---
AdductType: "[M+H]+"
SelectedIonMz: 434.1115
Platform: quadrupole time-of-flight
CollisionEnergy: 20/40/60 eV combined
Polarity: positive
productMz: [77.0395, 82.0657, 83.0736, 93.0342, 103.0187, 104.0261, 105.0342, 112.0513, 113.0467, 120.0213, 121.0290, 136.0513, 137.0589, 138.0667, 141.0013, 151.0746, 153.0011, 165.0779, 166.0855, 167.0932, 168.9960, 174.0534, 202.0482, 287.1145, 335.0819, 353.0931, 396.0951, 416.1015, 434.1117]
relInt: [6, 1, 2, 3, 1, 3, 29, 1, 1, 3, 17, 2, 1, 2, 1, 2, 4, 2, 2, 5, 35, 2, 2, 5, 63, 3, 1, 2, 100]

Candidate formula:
C16H18F3N5O4S
Formula, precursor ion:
C16H19F3N5O4S+
Key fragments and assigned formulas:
335.0819 C14H15N4O4S+, 167.0932 C7H11N4O+
Structure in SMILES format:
O=C(NCC(F)(F)F)c1cccc(S(=O)(=O)N2CCCC(c3nc(=O)[nH][nH]3)C2)c1
